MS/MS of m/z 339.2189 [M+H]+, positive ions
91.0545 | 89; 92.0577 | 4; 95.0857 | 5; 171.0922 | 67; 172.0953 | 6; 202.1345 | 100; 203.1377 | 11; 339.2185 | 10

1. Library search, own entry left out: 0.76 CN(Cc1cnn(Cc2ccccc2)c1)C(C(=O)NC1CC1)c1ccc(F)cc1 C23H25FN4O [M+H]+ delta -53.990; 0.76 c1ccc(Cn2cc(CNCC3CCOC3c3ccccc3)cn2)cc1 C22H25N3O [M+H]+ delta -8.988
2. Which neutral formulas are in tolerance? C20H26N4O (+2.8 ppm), C16H31FO6 (+3.4 ppm), C13H23FN10 (+7.4 ppm), C14H31ClN4O3 (+9.3 ppm), C13H31N4O4P (+9.9 ppm); 24 CHNOPSFCl formulas within 10 ppm
3. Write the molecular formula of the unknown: C20H26N4O
4. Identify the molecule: 1-[(1-benzyl-1H-imidazol-2-yl)methyl]-3-(dicyclopropylmethyl)-1-methylurea
5. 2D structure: CN(Cc1nccn1Cc1ccccc1)C(=O)NC(C1CC1)C1CC1
6. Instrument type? Bruker timsTOF Pro 2
7. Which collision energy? stepped 20/40/60 eV
8. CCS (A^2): 187.2
